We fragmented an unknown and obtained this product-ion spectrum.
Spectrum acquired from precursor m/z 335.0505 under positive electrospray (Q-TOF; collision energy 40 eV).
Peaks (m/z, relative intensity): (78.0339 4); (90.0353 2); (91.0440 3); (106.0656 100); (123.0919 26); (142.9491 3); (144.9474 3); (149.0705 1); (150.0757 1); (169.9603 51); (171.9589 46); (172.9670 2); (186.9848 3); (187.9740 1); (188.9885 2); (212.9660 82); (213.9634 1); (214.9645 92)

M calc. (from [M+H]+): 335.0505 - 1.0073 = 334.0432 Da
The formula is C14H15BrN4O (+0.9 ppm, RDBE 9).
Fragment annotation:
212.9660 C7H6BrN2O+, loss of C7H10N2
169.9603 C6H5BrN+, loss of C8H11N3O
123.0919 C7H11N2+, loss of C7H5BrN2O
106.0656 C7H8N+, loss of C7H8BrN3O
78.0339 C5H4N+, loss of C9H12BrN3O
Fragmentation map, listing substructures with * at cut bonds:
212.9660 *C(=O)Nc1ccc(Br)c(C)n1
169.9603 *c1ccc(Br)c(C)n1
123.0919 *NC(C)c1ccccn1
106.0656 *C(C)c1ccccn1
The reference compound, Cc1nc(NC(=O)NC(C)c2ccccn2)ccc1Br, has the formula C14H15BrN4O.
